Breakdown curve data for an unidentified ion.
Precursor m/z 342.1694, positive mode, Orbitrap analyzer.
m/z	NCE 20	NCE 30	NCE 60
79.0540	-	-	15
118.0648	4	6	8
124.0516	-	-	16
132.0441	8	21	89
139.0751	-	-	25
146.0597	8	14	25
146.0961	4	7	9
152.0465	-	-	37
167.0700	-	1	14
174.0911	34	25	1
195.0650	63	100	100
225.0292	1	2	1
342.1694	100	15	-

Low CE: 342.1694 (C20H24NO4+) most intense. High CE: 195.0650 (C10H11O4+) most intense.
Adduct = [M+H]+
Fragments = 195.0650 C10H11O4+; 174.0911 C11H12NO+; 167.0700 C9H11O3+; 152.0465 C8H8O3+; 146.0597 C9H8NO+; 139.0751 C8H11O2+; 132.0441 C8H6NO+; 124.0516 C7H8O2+
Formula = C20H23NO4
Smiles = COc1cc(C(=O)N2c3ccccc3CCC2C)cc(OC)c1OC
